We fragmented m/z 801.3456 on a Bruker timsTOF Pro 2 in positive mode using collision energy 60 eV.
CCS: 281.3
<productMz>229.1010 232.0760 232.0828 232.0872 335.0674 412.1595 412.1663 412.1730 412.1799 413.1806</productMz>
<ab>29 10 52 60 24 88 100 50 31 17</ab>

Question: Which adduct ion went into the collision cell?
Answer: [2M+Na]+
Question: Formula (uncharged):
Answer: C20H27N3O3S
Question: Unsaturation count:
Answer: 9
Question: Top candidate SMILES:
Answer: COc1ccc(-c2nc(C)c(C(C)NC(=O)N3CCC(C)(O)CC3)s2)cc1
Question: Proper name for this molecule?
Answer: 4-hydroxy-N-{1-[2-(4-methoxyphenyl)-4-methyl-1,3-thiazol-5-yl]ethyl}-4-methylpiperidine-1-carboxamide
